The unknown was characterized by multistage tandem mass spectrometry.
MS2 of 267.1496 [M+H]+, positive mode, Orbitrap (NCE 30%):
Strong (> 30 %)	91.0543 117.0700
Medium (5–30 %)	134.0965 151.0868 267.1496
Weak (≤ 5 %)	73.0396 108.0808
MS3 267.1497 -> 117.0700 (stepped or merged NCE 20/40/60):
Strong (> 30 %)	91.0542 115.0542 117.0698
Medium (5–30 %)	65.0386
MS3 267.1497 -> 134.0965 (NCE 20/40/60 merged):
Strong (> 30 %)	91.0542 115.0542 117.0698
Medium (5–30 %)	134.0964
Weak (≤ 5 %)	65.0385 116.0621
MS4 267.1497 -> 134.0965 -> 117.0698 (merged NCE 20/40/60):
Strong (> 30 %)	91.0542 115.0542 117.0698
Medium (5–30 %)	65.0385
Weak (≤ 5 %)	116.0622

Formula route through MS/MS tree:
C17H19N2O+ -(C8H10N2O)-> C9H9+
C17H19N2O+ -(C8H7NO)-> C9H12N+ -(H3N)-> C9H9+
{"formula": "C17H18N2O", "smiles": "O=C(NCc1ccccc1)NC1Cc2ccccc2C1"}
